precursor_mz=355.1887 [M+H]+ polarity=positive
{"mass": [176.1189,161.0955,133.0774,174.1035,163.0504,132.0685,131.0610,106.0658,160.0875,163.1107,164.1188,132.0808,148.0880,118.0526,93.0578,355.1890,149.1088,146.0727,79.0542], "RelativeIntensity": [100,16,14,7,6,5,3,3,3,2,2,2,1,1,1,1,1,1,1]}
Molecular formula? C18H22N6O2. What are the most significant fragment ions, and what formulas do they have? 176.1189 C10H14N3+; 174.1035 C10H12N3+; 163.0504 C8H7N2O2+; 133.0774 C8H9N2+; 132.0685 C8H8N2+; 131.0610 C8H7N2+. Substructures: amide, pyridine, pyrrolidine. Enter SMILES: CNC(=O)c1ccc(C(=O)N2CCCC2c2ccc(N(C)C)nn2)cn1. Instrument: Bruker timsTOF Pro 2. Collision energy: 40 eV. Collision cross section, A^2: 193.4.
